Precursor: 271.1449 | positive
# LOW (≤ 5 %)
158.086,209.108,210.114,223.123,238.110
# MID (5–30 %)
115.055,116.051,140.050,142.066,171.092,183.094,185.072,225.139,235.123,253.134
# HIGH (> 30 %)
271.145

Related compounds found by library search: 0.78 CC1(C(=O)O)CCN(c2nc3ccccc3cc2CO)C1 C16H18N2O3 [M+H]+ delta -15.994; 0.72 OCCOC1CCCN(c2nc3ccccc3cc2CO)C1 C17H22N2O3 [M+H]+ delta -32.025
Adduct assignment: [M+H]+
What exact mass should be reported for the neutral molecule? 270.1368
Formula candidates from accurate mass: C8H20ClFN6O (+1.9 ppm), C16H18N2O2 (+2.9 ppm), C15H23ClO2 (-3.8 ppm), C12H24ClFO3 (-8.1 ppm), C9H15FN8O (+8.7 ppm); 19 CHNOPSFCl formulas within 10 ppm
Chemical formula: C16H18N2O2
Top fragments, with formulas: 253.134 C16H17N2O+, 225.139 C15H17N2+, 171.092 C11H11N2+, 142.066 C10H8N+, 140.050 C10H6N+
Which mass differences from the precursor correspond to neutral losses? H2O (water) to 253.134; CH2O2 (formic acid (or H2O + CO)) to 225.139
Proposed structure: Cc1cc(N2CC(C)C(C(=O)O)C2)nc2ccccc12
Which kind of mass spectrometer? Bruker timsTOF Pro 2
CE: 20/40/60 eV combined
CCS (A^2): 164.2
